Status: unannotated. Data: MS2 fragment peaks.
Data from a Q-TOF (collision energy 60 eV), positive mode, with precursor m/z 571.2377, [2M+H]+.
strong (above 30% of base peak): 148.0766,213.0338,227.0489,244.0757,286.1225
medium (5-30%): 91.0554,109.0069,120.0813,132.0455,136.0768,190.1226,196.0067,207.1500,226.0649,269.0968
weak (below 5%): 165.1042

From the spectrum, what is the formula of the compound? C12H19N3O3S
Propose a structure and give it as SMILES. CC(C)N(C)C(=O)c1ccc(CNS(N)(=O)=O)cc1
